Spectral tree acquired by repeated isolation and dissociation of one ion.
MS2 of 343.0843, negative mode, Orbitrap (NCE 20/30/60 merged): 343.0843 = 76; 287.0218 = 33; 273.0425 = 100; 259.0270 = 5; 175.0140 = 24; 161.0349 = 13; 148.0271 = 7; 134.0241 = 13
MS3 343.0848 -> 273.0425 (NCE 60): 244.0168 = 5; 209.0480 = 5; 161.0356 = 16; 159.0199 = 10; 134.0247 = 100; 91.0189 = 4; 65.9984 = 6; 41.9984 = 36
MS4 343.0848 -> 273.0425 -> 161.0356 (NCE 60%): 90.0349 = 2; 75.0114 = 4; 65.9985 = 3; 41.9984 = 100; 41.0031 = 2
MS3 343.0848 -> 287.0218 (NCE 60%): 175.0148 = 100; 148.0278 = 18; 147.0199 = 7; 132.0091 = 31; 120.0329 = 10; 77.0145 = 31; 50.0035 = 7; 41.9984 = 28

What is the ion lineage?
C18H16ClN2O3- -(C4H6O)-> C14H10ClN2O2- -(C6H5Cl)-> C8H5N2O2-
C18H16ClN2O3- -(C4H8)-> C14H8ClN2O3-
Which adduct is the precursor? [M-H]-. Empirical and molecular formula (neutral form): C18H17ClN2O3. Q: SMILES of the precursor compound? CC1(C)COc2cc(NC(=O)c3cccc(Cl)c3)ccc2NC1=O.
